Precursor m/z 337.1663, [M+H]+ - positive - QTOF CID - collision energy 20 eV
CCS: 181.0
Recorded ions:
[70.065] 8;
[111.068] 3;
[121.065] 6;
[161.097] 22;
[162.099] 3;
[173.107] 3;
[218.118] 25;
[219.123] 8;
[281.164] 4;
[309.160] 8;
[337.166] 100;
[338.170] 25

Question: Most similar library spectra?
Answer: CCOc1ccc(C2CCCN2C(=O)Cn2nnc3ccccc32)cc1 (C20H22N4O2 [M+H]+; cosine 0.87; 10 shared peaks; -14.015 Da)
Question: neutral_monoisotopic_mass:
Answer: 336.1586
Question: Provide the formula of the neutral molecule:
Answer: C19H20N4O2
Question: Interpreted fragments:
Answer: 218.118 C13H16NO2+; 161.097 C11H13O+; 70.065 C4H8N+
Question: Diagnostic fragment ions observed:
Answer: 70.065 = pyrrolinium (proline/pyrrolidine immonium)
Question: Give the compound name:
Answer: 2-(1H-1,2,3-benzotriazol-1-yl)-1-[2-(4-methoxyphenyl)pyrrolidin-1-yl]ethan-1-one
Question: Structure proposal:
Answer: COc1ccc(C2CCCN2C(=O)Cn2nnc3ccccc32)cc1
